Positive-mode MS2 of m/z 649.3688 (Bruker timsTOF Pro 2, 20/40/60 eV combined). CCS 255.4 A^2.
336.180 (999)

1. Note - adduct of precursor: [2M+Na]+
2. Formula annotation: C17H23N5O
